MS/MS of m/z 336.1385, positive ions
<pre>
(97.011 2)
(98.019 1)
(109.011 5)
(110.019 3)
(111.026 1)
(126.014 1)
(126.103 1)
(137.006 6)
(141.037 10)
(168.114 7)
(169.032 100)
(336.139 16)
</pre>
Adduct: [M+H]+
Formula: C16H21N3O3S
Precursor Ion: C16H22N3O3S+
Smiles: COC(=O)c1cc(CN2CCC(c3noc(C)n3)CC2)c(C)s1
Instrument: Bruker timsTOF Pro 2
Collision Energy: 20/40/60 eV combined
Ccs: 177.6
